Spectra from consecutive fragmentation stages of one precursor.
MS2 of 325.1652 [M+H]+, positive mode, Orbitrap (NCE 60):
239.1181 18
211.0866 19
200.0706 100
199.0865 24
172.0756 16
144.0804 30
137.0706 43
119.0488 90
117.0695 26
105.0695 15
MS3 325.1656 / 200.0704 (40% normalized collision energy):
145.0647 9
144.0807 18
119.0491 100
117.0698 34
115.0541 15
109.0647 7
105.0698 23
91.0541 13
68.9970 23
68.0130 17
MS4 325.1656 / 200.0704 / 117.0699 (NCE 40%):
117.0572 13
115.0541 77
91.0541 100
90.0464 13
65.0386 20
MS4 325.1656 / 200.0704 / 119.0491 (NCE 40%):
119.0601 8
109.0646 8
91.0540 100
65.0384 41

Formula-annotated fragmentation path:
C18H21N4O2+, minus C6H11N3 gives C12H10NO2+
FORMULA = C18H20N4O2
SMILES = Cc1ccc(-c2cc(CC(=O)NCCCn3ccnc3)no2)cc1
